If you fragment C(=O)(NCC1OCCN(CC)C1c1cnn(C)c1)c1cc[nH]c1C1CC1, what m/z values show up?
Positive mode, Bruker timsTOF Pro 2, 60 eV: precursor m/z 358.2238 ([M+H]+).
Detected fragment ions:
72.0813 / 7% <C4H10N+>
77.0391 / 16% <C6H5+>
79.0546 / 31%
80.0501 / 2% <C5H6N+>
94.0647 / 3% <C6H8N+>
95.0607 / 19% <C5H7N2+>
97.0762 / 3% <C5H9N2+>
98.0604 / 4% <C5H8NO+>
105.0574 / 2% <C7H7N+>
106.0655 / 100% <C7H8N+>
107.0615 / 3% <C6H7N2+>
109.0765 / 15% <C6H9N2+>
125.0713 / 34% <C6H9N2O+>
126.0915 / 3% <C7H12NO+>
134.0605 / 14% <C8H8NO+>
136.0880 / 4% <C7H10N3+>
148.0870 / 5% <C8H10N3+>
150.1033 / 3% <C8H12N3+>
